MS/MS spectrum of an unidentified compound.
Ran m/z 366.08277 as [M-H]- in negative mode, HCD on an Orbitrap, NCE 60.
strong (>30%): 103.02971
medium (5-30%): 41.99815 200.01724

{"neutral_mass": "367.0903", "fragments": "200.01724 C11H6NOS-, 103.02971 C6H3N2-, 41.99815 CNO-", "formula": "C18H14FN5OS", "rdbe": "14", "class": "Anilides", "smiles": "CC1(c2cc(NC(=O)c3ccc(C#N)cn3)ccc2F)C=CSC(N)=N1", "name": "Atabecestat"}
